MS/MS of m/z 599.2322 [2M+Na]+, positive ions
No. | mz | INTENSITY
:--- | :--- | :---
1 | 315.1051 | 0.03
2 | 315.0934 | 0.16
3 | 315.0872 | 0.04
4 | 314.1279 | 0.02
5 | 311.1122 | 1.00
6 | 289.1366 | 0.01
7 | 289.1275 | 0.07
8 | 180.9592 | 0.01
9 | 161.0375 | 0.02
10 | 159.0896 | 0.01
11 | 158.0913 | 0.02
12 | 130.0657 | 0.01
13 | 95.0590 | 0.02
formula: C14H16N4O3
fragments: 311.1122 C14H16N4NaO3+
smiles: NC(=O)C1CCN(C(=O)c2cc(-c3ccco3)[nH]n2)CC1
name: 1-[5-(furan-2-yl)-1H-pyrazole-3-carbonyl]piperidine-4-carboxamide
instrument: Bruker timsTOF Pro 2
collision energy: stepped 20/40/60 eV
ccs: 238.8
